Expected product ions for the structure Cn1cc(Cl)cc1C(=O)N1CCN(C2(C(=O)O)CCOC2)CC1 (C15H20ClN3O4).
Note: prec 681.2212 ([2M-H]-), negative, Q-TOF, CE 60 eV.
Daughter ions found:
mz_array: [266.1072,114.0116,82.0667,296.1174,226.0749,183.0332]
intensity_array: [100,31,9,8,4,4]
assignment: ["C13H17ClN3O-","C5H5ClN-","C5H8N-","C14H19ClN3O2-","C10H13ClN3O-","C8H8ClN2O-"]
